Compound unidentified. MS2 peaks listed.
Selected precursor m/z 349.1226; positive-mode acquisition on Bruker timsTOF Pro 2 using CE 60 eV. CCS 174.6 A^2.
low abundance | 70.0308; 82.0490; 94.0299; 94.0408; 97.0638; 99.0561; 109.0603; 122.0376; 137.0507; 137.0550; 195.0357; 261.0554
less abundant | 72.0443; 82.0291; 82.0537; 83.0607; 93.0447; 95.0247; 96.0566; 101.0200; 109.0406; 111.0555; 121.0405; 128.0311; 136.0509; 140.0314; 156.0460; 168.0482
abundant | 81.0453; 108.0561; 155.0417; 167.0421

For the [M+H]+ case the neutral comes to 349.1226 - 1.0073 = 348.1153 Da.
Taking C15H14F2N6O2 from the 95 candidates at 10 ppm (+2.0 ppm error, RDBE 11).
The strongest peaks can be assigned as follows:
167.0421 C8H5F2N2+, loss of C7H10N4O2
155.0417 C7H5F2N2+, loss of C8H10N4O2
136.0509 C6H6N3O+, loss of C9H9F2N3O
108.0561 C5H6N3+, loss of C10H9F2N3O2
93.0447 C5H5N2+, loss of C10H10F2N4O2
81.0453 C4H5N2+, loss of C11H10F2N4O2
72.0443 C3H6NO+, loss of C12H9F2N5O
Fragment-to-structure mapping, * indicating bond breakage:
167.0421 *Cn1cnc2cc(F)c(F)cc21
155.0417 *n1cnc2cc(F)c(F)cc21
136.0509 *c1cnn(CC(=O)NC)c1
81.0453 *Cn1cc(*)cn1
Matched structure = 2-{4-[2-(5,6-difluoro-1H-1,3-benzodiazol-1-yl)acetamido]-1H-pyrazol-1-yl}-N-methylacetamide, C15H14F2N6O2, CNC(=O)Cn1cc(NC(=O)Cn2cnc3cc(F)c(F)cc32)cn1
